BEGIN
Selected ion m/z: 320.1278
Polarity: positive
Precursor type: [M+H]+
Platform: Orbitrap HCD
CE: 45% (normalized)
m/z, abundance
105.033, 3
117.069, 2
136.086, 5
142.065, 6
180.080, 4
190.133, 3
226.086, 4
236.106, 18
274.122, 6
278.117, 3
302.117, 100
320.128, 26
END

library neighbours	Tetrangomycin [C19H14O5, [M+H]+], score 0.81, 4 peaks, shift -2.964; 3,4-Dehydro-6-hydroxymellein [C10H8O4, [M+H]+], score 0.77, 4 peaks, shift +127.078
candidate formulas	C8H17F4N7S (+0.9 ppm), C20H17NO3 (-1.0 ppm), C9H22FN3O6S (-2.5 ppm); 25 CHNOPSFCl formulas within 5 ppm
formula	C20H17NO3
groups	ketone, benzene ring, pyridine
smiles	CC(=O)c1c(O)c(C)c(-c2ccccc2)n(-c2ccccc2)c1=O
